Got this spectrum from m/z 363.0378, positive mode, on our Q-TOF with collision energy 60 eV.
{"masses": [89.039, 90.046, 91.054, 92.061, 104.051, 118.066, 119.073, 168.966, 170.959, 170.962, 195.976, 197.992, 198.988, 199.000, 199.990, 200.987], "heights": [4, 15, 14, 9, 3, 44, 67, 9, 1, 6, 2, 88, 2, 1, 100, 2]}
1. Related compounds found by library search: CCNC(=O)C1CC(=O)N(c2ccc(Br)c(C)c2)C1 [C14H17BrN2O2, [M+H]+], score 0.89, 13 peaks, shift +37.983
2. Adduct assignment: [M+H]+
3. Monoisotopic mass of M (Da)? 362.0300
4. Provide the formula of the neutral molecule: C13H19BrN2O3S
5. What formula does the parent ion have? C13H20BrN2O3S+
6. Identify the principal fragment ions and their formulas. 197.992 C8H9BrN+; 168.966 C7H6Br+; 92.061 C7H8+; 91.054 C7H7+; 90.046 C7H6+; 89.039 C7H5+
7. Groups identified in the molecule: amide, aniline nitrogen, sulfonamide, benzene ring, aryl bromide
8. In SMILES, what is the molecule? Cc1cc(N(CC(=O)NC(C)C)S(C)(=O)=O)ccc1Br
